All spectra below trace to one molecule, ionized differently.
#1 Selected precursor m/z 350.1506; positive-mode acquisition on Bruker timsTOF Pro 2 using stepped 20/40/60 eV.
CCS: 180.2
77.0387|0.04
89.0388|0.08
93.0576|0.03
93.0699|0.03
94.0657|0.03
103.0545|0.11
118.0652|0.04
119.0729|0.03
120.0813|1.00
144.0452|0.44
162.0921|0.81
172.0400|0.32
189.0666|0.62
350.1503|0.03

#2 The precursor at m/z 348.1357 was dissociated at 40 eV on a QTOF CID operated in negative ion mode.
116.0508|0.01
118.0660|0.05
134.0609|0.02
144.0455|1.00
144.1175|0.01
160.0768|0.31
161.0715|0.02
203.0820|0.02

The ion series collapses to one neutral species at 349.1433 from 350.1506 as [M+H]+, 349.1430 from 348.1357 as [M-H]-.
formula	C20H19N3O3
fragments	from the [M-H]- precursor, 160.0768 C10H10NO-; 144.0455 C9H6NO-; 118.0660 C8H8N-
smiles	CC(=O)Nc1cccc(C(C)NC(=O)c2cc3ccccc3c(=O)[nH]2)c1
